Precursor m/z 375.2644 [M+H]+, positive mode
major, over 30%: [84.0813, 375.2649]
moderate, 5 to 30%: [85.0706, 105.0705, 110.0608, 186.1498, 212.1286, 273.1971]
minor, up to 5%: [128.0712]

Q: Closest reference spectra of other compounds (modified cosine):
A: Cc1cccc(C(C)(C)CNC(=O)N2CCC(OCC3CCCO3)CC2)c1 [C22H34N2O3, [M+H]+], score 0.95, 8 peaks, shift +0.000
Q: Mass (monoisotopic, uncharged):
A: 374.2569
Q: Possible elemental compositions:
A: C22H34N2O3 (+0.5 ppm), C19H35FN2O4 (-2.6 ppm), C17H35ClN6O (+2.8 ppm), C20H31FN6 (-6.1 ppm), C22H34F4 (-6.8 ppm); 20 CHNOPSFCl formulas within 10 ppm
Q: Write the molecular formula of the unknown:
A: C22H34N2O3
Q: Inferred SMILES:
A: Cc1ccc(C(C)(C)CNC(=O)N2CCC(OCC3CCCO3)CC2)cc1
Q: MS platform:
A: Bruker timsTOF Pro 2
Q: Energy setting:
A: 20/40/60 eV combined
Q: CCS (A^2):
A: 190.7
